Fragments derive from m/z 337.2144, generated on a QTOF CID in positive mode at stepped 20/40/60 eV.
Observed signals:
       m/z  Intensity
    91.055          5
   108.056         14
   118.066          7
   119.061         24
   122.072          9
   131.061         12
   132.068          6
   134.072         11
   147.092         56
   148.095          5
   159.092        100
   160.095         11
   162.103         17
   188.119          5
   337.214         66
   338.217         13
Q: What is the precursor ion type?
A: [M+H]+
Q: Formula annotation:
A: C19H24N6
Q: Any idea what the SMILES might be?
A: CCn1c(CNC2CCN(c3ncccn3)CC2)nc2ccccc21
